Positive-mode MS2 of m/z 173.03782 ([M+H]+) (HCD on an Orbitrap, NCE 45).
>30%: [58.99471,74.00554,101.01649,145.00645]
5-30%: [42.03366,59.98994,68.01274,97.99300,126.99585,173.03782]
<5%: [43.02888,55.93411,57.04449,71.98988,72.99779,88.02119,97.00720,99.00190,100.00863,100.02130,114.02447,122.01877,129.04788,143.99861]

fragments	145.00645 C4H5N2O2S+, 126.99585 C4H3N2OS+, 101.01649 C3H5N2S+, 97.99300 C3H2N2S+, 42.03366 C2H4N+
formula	C6H8N2O2S
groups	carboxylic acid, aniline nitrogen, thiazole
smiles	CCNc1ncc(C(=O)O)s1
